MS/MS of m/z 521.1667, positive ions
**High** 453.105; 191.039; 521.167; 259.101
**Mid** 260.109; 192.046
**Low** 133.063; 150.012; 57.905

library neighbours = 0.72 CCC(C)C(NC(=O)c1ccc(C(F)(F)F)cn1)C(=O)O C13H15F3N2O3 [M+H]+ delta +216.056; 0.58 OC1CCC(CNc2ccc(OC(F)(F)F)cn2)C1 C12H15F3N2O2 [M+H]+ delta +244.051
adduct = [M+H]+
formula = C27H28N4O3S2
precursor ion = C27H29N4O3S2+
rdbe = 16
smiles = Cc1cc(OCc2nnc(SC3CCCC3)n2-c2cccnc2)ccc1-c1ccc(S(C)(=O)=O)cc1
instrument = Orbitrap ID-X
collision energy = NCE 20%
